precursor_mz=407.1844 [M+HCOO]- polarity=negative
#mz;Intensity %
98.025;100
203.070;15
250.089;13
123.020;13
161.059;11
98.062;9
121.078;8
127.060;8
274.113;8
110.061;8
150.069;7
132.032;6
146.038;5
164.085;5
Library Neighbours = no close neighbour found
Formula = C17H23FN6O2
Fragments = 274.113 C13H13FN5O-; 110.061 C6H8NO-; 98.062 C5H8NO-; 98.025 C4H4NO2-
Rdbe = 9
Groups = amide, lactam, imidazole, pyrazole
Smiles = CCN1C(=O)CC(C(=O)NCc2cnn(CCF)c2)C1c1nccn1C
Instrument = Bruker timsTOF Pro 2
Collision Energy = 60 eV
Ccs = 194.2
